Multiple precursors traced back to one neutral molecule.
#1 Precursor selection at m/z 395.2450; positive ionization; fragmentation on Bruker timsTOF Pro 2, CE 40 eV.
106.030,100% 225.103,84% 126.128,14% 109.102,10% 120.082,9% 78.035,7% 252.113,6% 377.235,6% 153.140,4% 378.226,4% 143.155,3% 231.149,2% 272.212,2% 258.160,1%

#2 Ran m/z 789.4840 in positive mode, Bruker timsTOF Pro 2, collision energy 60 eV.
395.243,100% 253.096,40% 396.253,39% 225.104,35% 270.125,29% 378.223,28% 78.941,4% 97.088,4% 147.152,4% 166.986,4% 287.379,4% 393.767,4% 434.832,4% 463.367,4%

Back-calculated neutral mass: 394.2377 from 395.2450 as [M+H]+; 394.2384 from 789.4840 as [2M+H]+.
1. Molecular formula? C23H30N4O2
2. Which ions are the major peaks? from the [M+H]+ precursor, 225.103 C14H13N2O+; 126.128 C8H16N+; 120.082 C8H10N+; 109.102 C8H13+; 106.030 C6H4NO+
3. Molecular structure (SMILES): NCC(NC(=O)C(Cc1ccccc1)NC(=O)c1cccnc1)C1CCCCC1
